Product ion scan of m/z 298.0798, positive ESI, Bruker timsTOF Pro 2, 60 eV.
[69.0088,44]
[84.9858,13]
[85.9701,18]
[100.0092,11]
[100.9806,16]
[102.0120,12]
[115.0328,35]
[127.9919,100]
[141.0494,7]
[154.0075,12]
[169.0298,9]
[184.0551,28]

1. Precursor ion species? [M+H]+
2. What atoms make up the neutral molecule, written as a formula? C11H15N5OS2
3. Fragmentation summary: 184.0551 C7H10N3OS+, 169.0298 C6H7N3OS+, 154.0075 C5H4N3OS+, 127.9919 C3H2N3OS+, 115.0328 C4H7N2S+, 102.0120 C2H4N3S+, 100.0092 C3H4N2S+, 84.9858 C2HN2S+
4. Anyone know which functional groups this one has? amide
5. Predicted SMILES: CCc1nnsc1C(=O)Nc1nnc(C(C)(C)C)s1
